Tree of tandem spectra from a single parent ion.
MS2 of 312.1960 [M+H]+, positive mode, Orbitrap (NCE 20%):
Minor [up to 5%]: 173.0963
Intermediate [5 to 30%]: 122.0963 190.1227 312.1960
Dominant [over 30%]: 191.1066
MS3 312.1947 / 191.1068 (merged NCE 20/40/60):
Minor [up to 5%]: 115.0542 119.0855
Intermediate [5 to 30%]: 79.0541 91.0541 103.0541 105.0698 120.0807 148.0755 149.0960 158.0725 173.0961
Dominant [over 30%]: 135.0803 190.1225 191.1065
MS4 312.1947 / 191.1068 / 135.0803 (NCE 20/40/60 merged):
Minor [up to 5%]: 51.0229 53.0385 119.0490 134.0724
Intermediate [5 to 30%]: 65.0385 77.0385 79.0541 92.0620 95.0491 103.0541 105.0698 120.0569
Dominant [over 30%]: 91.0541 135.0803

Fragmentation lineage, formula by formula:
C20H26NO2+, minus C8H11N gives C12H15O2+, minus C3H4O gives C9H11O+
formula	C20H25NO2
smiles	COc1ccc(CCCC(=O)Nc2cc(C)ccc2C)cc1C
